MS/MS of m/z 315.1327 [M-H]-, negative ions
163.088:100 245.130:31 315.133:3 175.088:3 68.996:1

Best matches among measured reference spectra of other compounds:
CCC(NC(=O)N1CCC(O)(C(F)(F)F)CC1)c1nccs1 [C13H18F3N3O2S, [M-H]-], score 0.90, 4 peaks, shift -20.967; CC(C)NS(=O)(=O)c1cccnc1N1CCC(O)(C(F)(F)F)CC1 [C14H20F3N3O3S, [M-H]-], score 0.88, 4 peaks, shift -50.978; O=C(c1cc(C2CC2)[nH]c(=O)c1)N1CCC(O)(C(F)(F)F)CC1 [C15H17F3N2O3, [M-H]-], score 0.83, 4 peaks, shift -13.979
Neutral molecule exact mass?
316.1399
Possible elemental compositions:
C15H19F3N2O2 (+0.4 ppm), C13H24F3O3P (-4.9 ppm), C14H25N2O2PS (+8.0 ppm), C13H18F6N2 (+8.1 ppm); 43 CHNOPSFCl formulas within 10 ppm
Top-ranked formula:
C15H19F3N2O2
Peak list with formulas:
245.130 C14H17N2O2-, 175.088 C10H11N2O-, 163.088 C9H11N2O-
Annotated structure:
CC(=O)Nc1ccccc1CN1CCC(O)(C(F)(F)F)CC1
Compound:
N-(2-{[4-hydroxy-4-(trifluoromethyl)piperidin-1-yl]methyl}phenyl)acetamide
Which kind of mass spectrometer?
Bruker timsTOF Pro 2
Energy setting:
20 eV
Collision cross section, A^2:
163.5
